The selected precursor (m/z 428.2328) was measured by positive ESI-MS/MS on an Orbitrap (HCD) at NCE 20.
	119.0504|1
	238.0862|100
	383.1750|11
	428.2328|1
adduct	[M+H]+
neutral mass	427.2260
formula	C27H29N3O2
fragments	383.1750 C25H23N2O2+, 238.0862 C15H12NO2+
groups	amide; tertiary amine; benzene ring
name	Mozavaptan
smiles	Cc1ccccc1C(=O)Nc1ccc(C(=O)N2CCCC(N(C)C)c3ccccc32)cc1
